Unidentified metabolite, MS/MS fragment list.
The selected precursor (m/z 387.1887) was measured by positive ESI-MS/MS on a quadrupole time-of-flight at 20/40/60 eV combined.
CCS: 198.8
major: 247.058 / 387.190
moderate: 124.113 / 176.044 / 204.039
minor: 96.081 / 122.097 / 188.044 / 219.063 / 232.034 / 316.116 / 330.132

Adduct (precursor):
[M+H]+
Give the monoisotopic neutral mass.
386.1806
Annotate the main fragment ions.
247.058 C14H9F2O2+; 232.034 C13H6F2O2+; 219.063 C13H9F2O+; 204.039 C12H6F2O+; 188.044 C12H6F2+; 176.044 C11H6F2+; 124.113 C8H14N+
Elemental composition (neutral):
C22H24F2N2O2
Substructure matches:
amide; methoxy; tertiary amine; benzene ring; piperidine; aryl fluoride
Give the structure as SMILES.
COc1ccc(-c2ccc(C(=O)NC3CCN(C4CC4)CC3)c(F)c2)c(F)c1
